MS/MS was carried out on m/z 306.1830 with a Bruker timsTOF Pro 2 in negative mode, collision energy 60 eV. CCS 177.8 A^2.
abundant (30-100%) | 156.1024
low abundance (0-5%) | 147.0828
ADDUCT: [M-H]-
FORMULA: C16H25N3O3
FRAGMENTS: 156.1024 C8H14NO2-
SMILES: Cc1nn(C)c(C)c1CC(=O)NC1(C(=O)O)CCC(C)CC1
